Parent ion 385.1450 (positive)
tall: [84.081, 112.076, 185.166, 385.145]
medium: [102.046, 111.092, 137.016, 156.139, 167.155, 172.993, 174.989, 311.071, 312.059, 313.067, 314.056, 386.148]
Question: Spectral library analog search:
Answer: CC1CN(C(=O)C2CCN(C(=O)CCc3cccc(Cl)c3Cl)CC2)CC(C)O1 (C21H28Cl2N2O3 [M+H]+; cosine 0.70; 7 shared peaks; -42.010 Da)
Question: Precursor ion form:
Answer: [M+H]+
Question: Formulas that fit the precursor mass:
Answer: C13H23F3N6S2 (-0.1 ppm), C19H26Cl2N2O2 (+1.5 ppm), C13H24F4O8 (-7.8 ppm); 126 CHNOPSFCl formulas within 10 ppm
Question: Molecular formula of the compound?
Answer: C19H26Cl2N2O2
Question: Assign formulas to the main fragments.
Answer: 312.059 C15H16Cl2NO2+; 311.071 C15H17Cl2N2O+; 185.166 C10H21N2O+; 172.993 C8H7Cl2+; 167.155 C10H19N2+; 156.139 C9H18NO+; 112.076 C6H10NO+; 84.081 C5H10N+
Question: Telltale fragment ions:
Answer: 84.081 = tetrahydropyridinium (piperidine type)
Question: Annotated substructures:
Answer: amide; benzene ring; piperidine; aryl chloride
Question: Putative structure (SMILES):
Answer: CC(C)CNC(=O)C1CCCN(C(=O)CCc2cccc(Cl)c2Cl)C1
Question: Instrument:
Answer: Bruker timsTOF Pro 2
Question: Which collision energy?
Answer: stepped 20/40/60 eV
Question: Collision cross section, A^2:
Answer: 183.5
